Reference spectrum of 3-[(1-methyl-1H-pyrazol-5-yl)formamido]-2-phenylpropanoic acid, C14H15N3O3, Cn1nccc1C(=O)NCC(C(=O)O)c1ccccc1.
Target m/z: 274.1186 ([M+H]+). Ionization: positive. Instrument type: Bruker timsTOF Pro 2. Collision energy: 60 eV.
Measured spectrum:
peakList = [
    (77.0388, 242, "C6H5+"),
    (79.0548, 150, "C6H7+"),
    (81.0452, 642, "C4H5N2+"),
    (83.0610, 194, "C4H7N2+"),
    (91.0552, 41, "C7H7+"),
    (95.0244, 34, "C4H3N2O+"),
    (95.0610, 167),
    (101.0389, 82, "C8H5+"),
    (103.0546, 321, "C8H7+"),
    (105.0709, 38, "C8H9+"),
    (108.0568, 26, "C5H6N3+"),
    (109.0402, 1000, "C5H5N2O+"),
    (128.0501, 274, "C9H6N+"),
    (138.0662, 94, "C6H8N3O+")
]
CCS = 165.2
